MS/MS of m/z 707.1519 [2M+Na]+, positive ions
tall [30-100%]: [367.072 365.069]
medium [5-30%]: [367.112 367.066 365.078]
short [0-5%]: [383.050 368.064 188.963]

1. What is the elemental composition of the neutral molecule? C15H19ClN2O3S
2. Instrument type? Bruker timsTOF Pro 2
3. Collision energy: 20 eV
4. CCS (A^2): 248.8
